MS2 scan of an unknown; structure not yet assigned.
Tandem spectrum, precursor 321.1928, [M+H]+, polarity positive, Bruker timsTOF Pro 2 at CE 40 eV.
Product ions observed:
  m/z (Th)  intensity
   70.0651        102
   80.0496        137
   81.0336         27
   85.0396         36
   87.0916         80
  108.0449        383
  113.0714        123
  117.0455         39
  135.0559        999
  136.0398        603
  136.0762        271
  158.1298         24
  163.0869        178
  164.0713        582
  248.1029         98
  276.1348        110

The [M+H]+ assignment implies a neutral mass of 321.1928 - 1.0073 = 320.1855 Da.
With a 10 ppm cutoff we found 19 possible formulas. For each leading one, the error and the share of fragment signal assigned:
C9H24N10OS 0.0 ppm, 65%
C16H24N4O3 +2.1 ppm, 100%
C11H25ClN8O +4.8 ppm, 51%
C10H25N8O2P +5.4 ppm, 37%
C9H21FN10O2 +7.0 ppm, 37%
The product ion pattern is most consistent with C16H24N4O3 (mass error +2.1 ppm, RDBE 7).
Product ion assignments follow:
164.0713 C9H10NO2+, loss of C7H15N3O
163.0869 C9H11N2O+, loss of C7H14N2O2
136.0762 C8H10NO+, loss of C8H15N3O2
136.0398 C7H6NO2+, loss of C9H19N3O
135.0559 C7H7N2O+, loss of C9H18N2O2
108.0449 C6H6NO+, loss of C10H19N3O2
80.0496 C5H6N+, loss of C11H19N3O3
Each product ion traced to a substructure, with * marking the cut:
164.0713 *C(=O)Cc1cccc(OCC)n1
136.0762 *Cc1cccc(OCC)n1
136.0398 *Oc1cccc(CC(*)=O)n1
135.0559 *NC(=O)Cc1cccc(*)n1
Confirmed: CCNC(=O)N1CCC(NC(=O)Cc2cccc(OCC)n2)C1 (C16H24N4O3).
